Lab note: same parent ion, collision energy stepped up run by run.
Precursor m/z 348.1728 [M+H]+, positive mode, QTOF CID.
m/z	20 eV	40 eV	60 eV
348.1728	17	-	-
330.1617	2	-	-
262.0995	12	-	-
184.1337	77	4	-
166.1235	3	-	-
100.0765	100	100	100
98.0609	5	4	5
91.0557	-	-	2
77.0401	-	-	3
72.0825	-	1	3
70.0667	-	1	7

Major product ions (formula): 262.0995 C13H13FN3O2+, 184.1337 C10H18NO2+, 100.0765 C5H10NO+
Which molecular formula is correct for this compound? C18H22FN3O3
Which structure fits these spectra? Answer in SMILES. OC1CCCC1C1COCCN1Cc1nc(-c2ccccc2F)no1
